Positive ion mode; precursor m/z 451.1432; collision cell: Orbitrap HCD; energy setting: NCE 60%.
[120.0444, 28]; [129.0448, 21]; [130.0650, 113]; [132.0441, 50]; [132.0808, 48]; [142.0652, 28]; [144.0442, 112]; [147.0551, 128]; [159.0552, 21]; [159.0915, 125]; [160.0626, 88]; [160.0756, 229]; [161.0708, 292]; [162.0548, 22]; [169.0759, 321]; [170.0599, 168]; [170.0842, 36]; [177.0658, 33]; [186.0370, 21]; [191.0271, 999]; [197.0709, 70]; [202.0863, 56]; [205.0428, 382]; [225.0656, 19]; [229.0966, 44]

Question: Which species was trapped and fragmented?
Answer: [M+H]+
Question: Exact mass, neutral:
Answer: 450.1362
Question: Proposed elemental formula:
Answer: C23H22N4O4S
Question: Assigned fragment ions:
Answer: 205.0428 C10H9N2OS+, 191.0271 C9H7N2OS+, 169.0759 C11H9N2+, 161.0708 C9H9N2O+, 160.0756 C10H10NO+
Question: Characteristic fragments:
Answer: 159.0915 = tryptophan immonium; 130.0650 = indolylmethyl (quinolinium)
Question: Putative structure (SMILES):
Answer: COC(=O)C(Cc1c[nH]c2ccccc12)NC(=O)CSCc1nc(=O)c2ccccc2[nH]1
